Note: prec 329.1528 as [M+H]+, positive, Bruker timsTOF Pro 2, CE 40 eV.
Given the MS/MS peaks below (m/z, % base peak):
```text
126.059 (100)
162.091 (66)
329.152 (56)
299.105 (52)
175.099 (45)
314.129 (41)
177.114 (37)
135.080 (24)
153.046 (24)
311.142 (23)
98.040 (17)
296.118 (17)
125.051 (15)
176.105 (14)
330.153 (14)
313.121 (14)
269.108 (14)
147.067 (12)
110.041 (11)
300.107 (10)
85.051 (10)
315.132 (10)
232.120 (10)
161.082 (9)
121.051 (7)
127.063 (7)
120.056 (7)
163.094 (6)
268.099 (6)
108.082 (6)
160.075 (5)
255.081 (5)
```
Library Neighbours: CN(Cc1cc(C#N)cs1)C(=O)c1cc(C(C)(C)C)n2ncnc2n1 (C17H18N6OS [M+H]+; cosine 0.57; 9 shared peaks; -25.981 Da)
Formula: C16H17FN6O
Rdbe: 11
Smiles: n1cnc2nc(C(=O)NCc3ccnc(F)c3)cc(C(C)(C)C)n12
Name: 7-tert-butyl-N-[(2-fluoropyridin-4-yl)methyl]-[1,2,4]triazolo[1,5-a]pyrimidine-5-carboxamide
